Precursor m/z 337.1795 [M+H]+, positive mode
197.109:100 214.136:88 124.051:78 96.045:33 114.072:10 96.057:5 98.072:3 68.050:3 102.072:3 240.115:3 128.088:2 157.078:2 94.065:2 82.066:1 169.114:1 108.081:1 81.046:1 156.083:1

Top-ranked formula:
C15H21FN6O2
Composition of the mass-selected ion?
C15H22FN6O2+
What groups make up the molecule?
tertiary amine; urea; pyrrolidine; pyrazole
Structure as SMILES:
C1C(F)CC(CNC(=O)Nc2ccnn2C)N1Cc1cc(C)no1
Instrument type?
Bruker timsTOF Pro 2
Energy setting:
20/40/60 eV combined
CCS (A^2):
179.1
